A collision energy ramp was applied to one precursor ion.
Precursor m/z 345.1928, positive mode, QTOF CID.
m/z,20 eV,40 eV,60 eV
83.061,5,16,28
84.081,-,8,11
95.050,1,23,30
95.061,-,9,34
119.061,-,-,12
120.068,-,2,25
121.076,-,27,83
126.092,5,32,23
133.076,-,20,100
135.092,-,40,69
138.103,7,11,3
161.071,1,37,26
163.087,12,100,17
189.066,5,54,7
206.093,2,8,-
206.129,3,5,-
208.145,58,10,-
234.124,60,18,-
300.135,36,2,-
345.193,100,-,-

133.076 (C8H9N2+) becomes the base peak at high energy, while 345.193 (C18H25N4O3+) holds that role at low energy.
{"adduct": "[M+H]+", "fragments": "300.135 C16H18N3O3+; 234.124 C12H16N3O2+; 208.145 C11H18N3O+; 189.066 C10H9N2O2+; 163.087 C9H11N2O+; 161.071 C9H9N2O+; 138.103 C7H12N3+; 135.092 C8H11N2+", "formula": "C18H24N4O3", "smiles": "CCN1C(=O)CCC(C(=O)NCCc2ccco2)C1c1nccn1C"}
